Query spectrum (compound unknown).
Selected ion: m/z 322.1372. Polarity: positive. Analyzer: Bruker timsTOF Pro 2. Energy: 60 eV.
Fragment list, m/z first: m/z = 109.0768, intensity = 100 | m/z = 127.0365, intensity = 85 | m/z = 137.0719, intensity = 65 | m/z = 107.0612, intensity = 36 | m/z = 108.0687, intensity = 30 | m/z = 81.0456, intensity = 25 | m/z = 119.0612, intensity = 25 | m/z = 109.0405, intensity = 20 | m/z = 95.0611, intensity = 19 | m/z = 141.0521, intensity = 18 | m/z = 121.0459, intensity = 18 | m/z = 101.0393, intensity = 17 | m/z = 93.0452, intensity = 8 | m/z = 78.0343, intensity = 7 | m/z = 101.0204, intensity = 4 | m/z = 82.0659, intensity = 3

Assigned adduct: [M+H]+. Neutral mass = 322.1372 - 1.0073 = 321.1299 Da.
Accurate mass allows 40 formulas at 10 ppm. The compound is C16H17F2N3O2 (+3.2 ppm, 9 rings plus double bonds).
My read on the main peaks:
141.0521 C8H7F2+, loss of C8H11N3O2
127.0365 C7H5F2+, loss of C9H13N3O2
108.0687 C6H8N2+, loss of C10H10F2NO2
93.0452 C5H5N2+, loss of C11H13F2NO2
82.0659 C5H8N+, loss of C11H10F2N2O2
78.0343 C5H4N+, loss of C11H14F2N2O2
Give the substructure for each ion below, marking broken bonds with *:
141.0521 *CCc1ccc(F)cc1F
127.0365 *Cc1ccc(F)cc1F
The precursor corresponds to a C16H17F2N3O2 species with structure O=C(CCc1ccc(F)cc1F)NC1(c2ncc[nH]2)CCOC1.
